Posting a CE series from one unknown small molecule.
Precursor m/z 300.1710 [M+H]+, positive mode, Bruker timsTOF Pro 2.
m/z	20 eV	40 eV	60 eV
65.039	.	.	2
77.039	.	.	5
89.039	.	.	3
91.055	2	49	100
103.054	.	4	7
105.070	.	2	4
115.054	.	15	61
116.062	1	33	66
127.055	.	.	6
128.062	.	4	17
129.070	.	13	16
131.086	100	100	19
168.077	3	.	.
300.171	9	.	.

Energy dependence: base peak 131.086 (C10H11+) at low CE -> 91.055 (C7H7+) at high CE.
{"fragments": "131.086 C10H11+; 129.070 C10H9+; 128.062 C10H8+; 116.062 C9H8+; 115.054 C9H7+; 91.055 C7H7+", "formula": "C17H21N3O2", "smiles": "O=C1NCC2CN(Cc3cccc(C4CC4)c3)CCN2C1=O"}
